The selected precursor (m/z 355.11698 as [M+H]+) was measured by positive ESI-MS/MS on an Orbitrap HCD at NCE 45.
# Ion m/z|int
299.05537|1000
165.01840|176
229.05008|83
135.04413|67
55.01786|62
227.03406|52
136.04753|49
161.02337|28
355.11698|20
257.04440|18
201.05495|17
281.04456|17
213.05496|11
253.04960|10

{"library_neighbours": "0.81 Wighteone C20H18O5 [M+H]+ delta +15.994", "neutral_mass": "354.1103", "candidate_formulas": "C14H19N4O5P (+1.1 ppm), C20H18O6 (-1.8 ppm), C21H19FO2S (+2.0 ppm), C13H23FN2O4S2 (+3.9 ppm), C21H22OS2 (-4.2 ppm); 50 CHNOPSFCl formulas within 5 ppm", "formula": "C20H18O6", "class": "Phenylpropanoids and polyketides > Isoflavonoids", "np_class": "Shikimates and Phenylpropanoids > Isoflavonoids > Isoflavones", "groups": "phenol, benzene ring, prenyl", "smiles": "CC(C)=CCc1c(O)cc(O)c2c(=O)c(-c3ccc(O)cc3O)coc12", "name": "2,3-Dehydrokievitone", "main_family": "Fabaceae"}
